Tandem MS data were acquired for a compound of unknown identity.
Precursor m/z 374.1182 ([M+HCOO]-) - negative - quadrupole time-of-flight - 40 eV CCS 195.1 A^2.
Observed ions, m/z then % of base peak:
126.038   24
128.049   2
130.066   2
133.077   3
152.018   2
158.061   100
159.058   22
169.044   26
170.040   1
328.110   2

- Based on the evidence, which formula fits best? C17H19N3O2S
- Which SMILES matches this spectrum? C(=O)(NCc1sccc1C)NC1CC(=O)N(c2ccccc2)C1
